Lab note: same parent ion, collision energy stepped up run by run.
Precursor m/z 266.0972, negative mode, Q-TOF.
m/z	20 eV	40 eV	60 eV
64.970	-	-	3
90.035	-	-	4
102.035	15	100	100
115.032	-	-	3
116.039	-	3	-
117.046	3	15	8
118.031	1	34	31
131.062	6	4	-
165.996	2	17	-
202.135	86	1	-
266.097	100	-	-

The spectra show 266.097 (C12H16N3O2S-) as the strongest signal at low energy, with 102.035 (C7H4N-) taking its place at high energy.
Q: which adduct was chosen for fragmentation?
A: [M-H]-
Q: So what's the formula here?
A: C12H17N3O2S
Q: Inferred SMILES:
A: CCCC(N)CNS(=O)(=O)c1ccc(C#N)cc1
